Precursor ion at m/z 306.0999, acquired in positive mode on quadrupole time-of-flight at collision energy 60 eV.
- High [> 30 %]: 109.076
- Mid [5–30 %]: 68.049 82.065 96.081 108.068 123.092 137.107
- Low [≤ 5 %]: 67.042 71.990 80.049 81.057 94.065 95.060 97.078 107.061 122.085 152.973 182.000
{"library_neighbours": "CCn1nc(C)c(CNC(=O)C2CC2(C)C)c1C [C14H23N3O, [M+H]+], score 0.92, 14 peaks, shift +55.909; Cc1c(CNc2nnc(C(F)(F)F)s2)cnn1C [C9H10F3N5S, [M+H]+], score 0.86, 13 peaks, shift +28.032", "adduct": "[M+H]+", "candidate_formulas": "C14H16N3O3P (-1.0 ppm), C11H14F3N5S (+1.4 ppm), C7H14F3N5O5 (-6.8 ppm); 47 CHNOPSFCl formulas within 10 ppm", "formula": "C11H14F3N5S", "fragments": "137.107 C8H13N2+, 123.092 C7H11N2+, 109.076 C6H9N2+, 94.065 C6H8N+, 80.049 C5H6N+", "smiles": "N(Cc1c(C)nn(CC)c1C)c1nnc(C(F)(F)F)s1"}
